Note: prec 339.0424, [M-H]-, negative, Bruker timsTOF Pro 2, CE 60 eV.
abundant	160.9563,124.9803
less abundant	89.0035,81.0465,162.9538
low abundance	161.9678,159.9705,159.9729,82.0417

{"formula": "C14H14Cl2N4O2", "smiles": "c1(OCC(=O)NCc2nncn2C2CC2)cc(Cl)cc(Cl)c1"}
